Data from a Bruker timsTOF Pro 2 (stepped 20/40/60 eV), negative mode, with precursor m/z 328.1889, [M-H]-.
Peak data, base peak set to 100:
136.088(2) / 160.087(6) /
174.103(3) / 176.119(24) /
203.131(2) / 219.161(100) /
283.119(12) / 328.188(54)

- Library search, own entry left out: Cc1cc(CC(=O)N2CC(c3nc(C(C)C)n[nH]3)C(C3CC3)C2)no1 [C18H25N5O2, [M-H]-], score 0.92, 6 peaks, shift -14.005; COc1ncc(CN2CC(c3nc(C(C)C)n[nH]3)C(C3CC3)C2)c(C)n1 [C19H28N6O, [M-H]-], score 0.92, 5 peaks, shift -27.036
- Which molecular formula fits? C16H23N7O
- What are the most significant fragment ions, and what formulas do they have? 283.119 C13H13N7O-, 219.161 C12H19N4-, 176.119 C10H14N3-, 160.087 C9H10N3-
- Total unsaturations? 9
- Resolved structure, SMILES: O=C(Cn1nccn1)N1CC(c2nc(C(C)C)n[nH]2)C(C2CC2)C1
